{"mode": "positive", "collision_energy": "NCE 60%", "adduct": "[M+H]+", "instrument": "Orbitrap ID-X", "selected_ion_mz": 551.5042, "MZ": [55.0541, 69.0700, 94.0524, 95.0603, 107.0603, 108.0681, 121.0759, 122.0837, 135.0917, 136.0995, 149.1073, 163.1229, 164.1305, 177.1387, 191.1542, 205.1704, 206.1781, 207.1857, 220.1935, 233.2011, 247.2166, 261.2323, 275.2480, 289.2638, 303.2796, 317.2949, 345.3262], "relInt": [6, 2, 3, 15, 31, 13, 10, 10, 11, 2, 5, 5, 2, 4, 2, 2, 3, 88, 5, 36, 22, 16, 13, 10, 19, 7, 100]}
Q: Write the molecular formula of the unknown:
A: C36H62N4
Q: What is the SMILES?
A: CCCCCCCCN=c1ccn(CCCCCCCCCCn2ccc(=NCCCCCCCC)cc2)cc1
Q: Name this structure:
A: Octenidine
